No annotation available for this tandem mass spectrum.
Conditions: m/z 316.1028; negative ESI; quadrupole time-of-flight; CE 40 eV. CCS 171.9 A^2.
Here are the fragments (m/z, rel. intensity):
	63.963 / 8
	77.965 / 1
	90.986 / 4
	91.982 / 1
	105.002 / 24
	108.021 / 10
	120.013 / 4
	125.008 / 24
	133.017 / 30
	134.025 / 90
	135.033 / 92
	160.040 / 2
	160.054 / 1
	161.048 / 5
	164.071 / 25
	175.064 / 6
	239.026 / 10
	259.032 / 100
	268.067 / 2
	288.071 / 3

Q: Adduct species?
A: [M-H]-
Q: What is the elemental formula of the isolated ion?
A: C14H19FNO4S-
Q: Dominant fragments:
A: 259.032 C10H10FNO4S-; 164.071 C9H10NO2-; 125.008 C3H6FO2S-; 108.021 C6H4O2-; 105.002 C3H5O2S-
Q: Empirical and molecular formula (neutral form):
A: C14H20FNO4S
Q: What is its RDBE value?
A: 5
Q: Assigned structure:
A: CCOc1ccc2c(c1)C(NS(=O)(=O)CCCF)CCO2
